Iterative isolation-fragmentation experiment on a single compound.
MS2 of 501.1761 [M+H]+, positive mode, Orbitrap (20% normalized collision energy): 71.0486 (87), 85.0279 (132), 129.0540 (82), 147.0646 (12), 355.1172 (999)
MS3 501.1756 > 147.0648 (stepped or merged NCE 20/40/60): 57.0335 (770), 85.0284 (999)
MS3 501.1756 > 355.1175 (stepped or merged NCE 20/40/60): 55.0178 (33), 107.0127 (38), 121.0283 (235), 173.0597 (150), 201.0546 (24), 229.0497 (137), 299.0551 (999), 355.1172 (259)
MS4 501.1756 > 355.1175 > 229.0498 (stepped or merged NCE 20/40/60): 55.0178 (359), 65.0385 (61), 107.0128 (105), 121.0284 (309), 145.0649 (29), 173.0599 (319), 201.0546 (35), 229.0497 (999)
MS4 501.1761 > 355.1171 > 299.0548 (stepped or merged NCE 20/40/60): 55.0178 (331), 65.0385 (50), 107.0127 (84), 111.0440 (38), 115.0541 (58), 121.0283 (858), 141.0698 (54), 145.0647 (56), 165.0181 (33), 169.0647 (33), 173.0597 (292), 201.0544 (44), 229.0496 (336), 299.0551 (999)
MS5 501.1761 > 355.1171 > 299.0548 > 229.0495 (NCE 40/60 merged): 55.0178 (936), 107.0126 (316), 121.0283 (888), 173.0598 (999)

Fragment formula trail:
C26H29O10+ -(C20H18O6)-> C6H11O4+
C26H29O10+ -(C6H10O4)-> C20H19O6+ -(C7H10O2)-> C13H9O4+
C26H29O10+ -(C6H10O4)-> C20H19O6+ -(C4H8)-> C16H11O6+ -(C3H2O2)-> C13H9O4+
What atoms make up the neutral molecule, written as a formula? C26H28O10
Compound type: Phenylpropanoids and polyketides / Flavonoids
Biosynthetic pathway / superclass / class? Shikimates and Phenylpropanoids; Flavonoids
What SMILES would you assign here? CC(C)=CCc1c(O)cc(O)c2c(=O)c(OC3OC(C)C(O)C(O)C3O)c(-c3ccc(O)cc3)oc12
Common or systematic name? Baohuoside II
